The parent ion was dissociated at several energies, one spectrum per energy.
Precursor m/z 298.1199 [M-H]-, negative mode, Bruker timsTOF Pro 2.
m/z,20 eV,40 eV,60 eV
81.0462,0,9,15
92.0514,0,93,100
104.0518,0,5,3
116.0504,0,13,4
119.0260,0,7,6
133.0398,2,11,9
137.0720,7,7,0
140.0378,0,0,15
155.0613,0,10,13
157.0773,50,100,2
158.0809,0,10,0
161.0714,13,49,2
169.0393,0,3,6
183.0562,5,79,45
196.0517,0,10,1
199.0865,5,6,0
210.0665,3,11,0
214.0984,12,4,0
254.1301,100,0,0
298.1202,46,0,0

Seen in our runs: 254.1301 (C15H16N3O-) tops the low-energy scan, 92.0514 (C6H6N-) tops the high-energy scan.
Question: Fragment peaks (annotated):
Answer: 254.1301 C15H16N3O-, 214.0984 C12H12N3O-, 210.0665 C12H8N3O-, 196.0517 C11H6N3O-, 183.0562 C11H7N2O-, 161.0714 C9H9N2O-, 157.0773 C10H9N2-, 155.0613 C10H7N2-
Question: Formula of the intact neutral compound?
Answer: C16H17N3O3
Question: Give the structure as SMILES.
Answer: Cc1c(C(=O)N(CC(=O)O)C2CC2)cnn1-c1ccccc1
